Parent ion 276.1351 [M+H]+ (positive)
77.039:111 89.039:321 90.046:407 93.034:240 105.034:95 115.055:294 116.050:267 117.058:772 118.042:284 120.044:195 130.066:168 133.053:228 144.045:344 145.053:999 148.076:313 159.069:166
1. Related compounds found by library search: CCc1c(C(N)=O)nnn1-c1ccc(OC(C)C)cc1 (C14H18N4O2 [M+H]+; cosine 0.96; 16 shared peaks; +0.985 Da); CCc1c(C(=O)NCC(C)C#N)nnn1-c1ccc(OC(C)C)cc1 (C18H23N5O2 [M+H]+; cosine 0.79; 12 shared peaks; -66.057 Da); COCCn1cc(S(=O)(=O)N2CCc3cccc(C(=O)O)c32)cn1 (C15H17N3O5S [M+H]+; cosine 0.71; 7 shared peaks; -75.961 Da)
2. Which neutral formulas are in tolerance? C14H17N3O3 (+3.0 ppm), C12H19F2N3S (+3.8 ppm), C11H21ClF3NO (+5.3 ppm); 17 CHNOPSFCl formulas within 10 ppm
3. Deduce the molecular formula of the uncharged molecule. C14H17N3O3
4. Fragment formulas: 115.055 C9H7+, 93.034 C6H5O+, 90.046 C7H6+, 89.039 C7H5+, 77.039 C6H5+
5. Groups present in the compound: carboxylic acid; benzene ring
6. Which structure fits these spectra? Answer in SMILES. CCc1c(C(=O)O)nnn1-c1ccc(OC(C)C)cc1
7. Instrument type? Bruker timsTOF Pro 2
8. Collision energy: 60 eV
9. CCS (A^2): 168.4
